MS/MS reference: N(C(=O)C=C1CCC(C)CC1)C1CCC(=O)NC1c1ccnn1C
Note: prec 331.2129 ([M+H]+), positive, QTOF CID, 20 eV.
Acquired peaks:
[mz 129.1026 intensity 76 | mz 137.0966 intensity 1000 | mz 177.1136 intensity 92 | mz 178.0978 intensity 74 | mz 195.1247 intensity 371 | mz 204.1388 intensity 70 | mz 331.2136 intensity 322]
Ion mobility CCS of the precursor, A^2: 188.1
